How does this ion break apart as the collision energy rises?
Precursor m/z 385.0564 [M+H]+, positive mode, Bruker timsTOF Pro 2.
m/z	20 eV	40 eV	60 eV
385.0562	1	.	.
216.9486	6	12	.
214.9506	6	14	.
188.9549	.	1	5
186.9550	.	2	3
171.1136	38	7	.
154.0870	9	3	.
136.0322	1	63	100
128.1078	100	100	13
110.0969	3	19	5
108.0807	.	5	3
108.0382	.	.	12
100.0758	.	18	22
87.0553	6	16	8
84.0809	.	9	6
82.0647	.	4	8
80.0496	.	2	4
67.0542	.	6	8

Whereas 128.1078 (C7H14NO+) is the most intense fragment under gentle conditions, 136.0322 (C8H5FO+) prevails under harsh ones.
1. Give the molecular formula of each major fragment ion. 214.9506 C8H5BrFO+, 171.1136 C8H15N2O2+, 136.0322 C8H5FO+, 128.1078 C7H14NO+, 110.0969 C7H12N+, 108.0382 C7H5F+, 100.0758 C5H10NO+, 87.0553 C3H7N2O+
2. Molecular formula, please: C16H18BrFN2O3
3. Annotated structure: O=C(NC1COc2cc(F)c(Br)cc21)N1CCOCC2(CC2)C1
